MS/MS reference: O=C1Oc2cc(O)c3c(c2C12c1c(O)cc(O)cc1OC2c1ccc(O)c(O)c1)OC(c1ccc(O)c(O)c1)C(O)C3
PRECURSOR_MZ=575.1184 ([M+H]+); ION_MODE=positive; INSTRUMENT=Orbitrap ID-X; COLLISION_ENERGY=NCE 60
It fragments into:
{123.0438, 700}
{137.0234, 221}
{147.0444, 170}
{213.0554, 139}
{229.0501, 202}
{237.0549, 416}
{257.0446, 354}
{258.0525, 654}
{265.0499, 929}
{271.0606, 162}
{283.0607, 1000}
{299.0551, 151}
